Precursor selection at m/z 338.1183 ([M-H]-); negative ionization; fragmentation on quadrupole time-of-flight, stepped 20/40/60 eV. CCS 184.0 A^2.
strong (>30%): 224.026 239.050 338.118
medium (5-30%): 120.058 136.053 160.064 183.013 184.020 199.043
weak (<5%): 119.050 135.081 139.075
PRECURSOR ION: C15H20N3O4S-
FRAGMENTS: 199.043 C9H11O3S-, 183.013 C8H7O3S-, 120.058 C6H6N3-
FORMULA: C15H21N3O4S
RDBE: 7
SMILES: COc1c(C)cc(S(=O)(=O)Nc2nnc(C(C)(C)C)o2)cc1C
